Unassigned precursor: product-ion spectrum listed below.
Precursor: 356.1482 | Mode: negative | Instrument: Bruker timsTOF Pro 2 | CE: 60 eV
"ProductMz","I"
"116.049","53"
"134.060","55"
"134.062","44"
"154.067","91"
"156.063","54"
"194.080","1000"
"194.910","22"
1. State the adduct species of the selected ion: [M-H]-
2. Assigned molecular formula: C18H22F3NO3
3. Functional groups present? carboxylic acid, amide, benzene ring, trifluoromethyl
4. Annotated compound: 2-methyl-2-phenyl-3-{[3-(trifluoromethyl)cyclohexyl]formamido}propanoic acid
5. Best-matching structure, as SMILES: CC(CNC(=O)C1CCCC(C(F)(F)F)C1)(C(=O)O)c1ccccc1
